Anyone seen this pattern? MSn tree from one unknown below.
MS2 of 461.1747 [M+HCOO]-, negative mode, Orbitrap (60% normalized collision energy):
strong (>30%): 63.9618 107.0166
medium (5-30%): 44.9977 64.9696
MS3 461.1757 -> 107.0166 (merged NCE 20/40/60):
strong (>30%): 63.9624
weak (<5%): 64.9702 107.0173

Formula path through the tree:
C23H29N2O6S- -(C20H22N2O4)-> C3H7O2S-
formula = C22H28N2O4S
smiles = C(=O)(Cc1ccc(OCC)cc1)Nc1ccc2c(c1)CCCN2S(=O)(=O)CCC
